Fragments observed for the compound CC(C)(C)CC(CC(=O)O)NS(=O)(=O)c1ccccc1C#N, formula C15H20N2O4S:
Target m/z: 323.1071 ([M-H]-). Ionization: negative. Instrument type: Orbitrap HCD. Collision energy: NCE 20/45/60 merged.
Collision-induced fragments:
[103.9681[5%] | 117.0453[12%] | 181.0071[100%] | 323.1067[58%]]
